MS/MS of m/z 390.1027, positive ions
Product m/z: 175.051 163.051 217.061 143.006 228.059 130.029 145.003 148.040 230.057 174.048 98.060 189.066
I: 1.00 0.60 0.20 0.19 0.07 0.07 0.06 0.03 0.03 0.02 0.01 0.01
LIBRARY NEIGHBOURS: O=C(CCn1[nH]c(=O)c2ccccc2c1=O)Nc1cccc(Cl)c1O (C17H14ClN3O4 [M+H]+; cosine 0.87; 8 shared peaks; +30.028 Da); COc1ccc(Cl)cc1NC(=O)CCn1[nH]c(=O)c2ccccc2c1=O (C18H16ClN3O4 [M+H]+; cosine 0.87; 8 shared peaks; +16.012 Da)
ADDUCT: [M+H]+
NEUTRAL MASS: 389.0942
CANDIDATE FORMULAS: C9H18ClF2N9O2S (-1.7 ppm), C19H17ClFN3O3 (+3.0 ppm), C12H23NO11S (-9.7 ppm); 152 CHNOPSFCl formulas within 10 ppm
FORMULA: C19H17ClFN3O3
FRAGMENTS: 217.061 C11H9N2O3+, 163.051 C8H7N2O2+, 143.006 C7H5ClF+
SMILES: CN(Cc1c(F)cccc1Cl)C(=O)CCn1[nH]c(=O)c2ccccc2c1=O
INSTRUMENT: Bruker timsTOF Pro 2
COLLISION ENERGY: 40 eV
CCS: 185.3
